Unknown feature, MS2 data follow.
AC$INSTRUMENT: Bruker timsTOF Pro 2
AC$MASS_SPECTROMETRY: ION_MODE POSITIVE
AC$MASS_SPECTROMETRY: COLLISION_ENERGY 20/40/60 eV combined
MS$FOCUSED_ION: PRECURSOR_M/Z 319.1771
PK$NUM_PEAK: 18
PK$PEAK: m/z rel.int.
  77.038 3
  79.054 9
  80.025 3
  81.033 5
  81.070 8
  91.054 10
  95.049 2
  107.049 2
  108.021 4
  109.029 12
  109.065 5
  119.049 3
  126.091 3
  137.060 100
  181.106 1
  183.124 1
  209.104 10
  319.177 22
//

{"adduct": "[M+H]+", "neutral_mass": "318.1692", "precursor_ion": "C16H23N4O3+", "fragments": "209.104 C9H13N4O2+, 137.060 C8H9O2+, 109.029 C6H5O2+, 91.054 C7H7+, 79.054 C6H7+", "formula": "C16H22N4O3", "rdbe": "8", "groups": "amide, methoxy, pyrrolidine, furan", "smiles": "CCCc1occc1C(=O)N1CC(OC)C(c2cn(C)nn2)C1"}
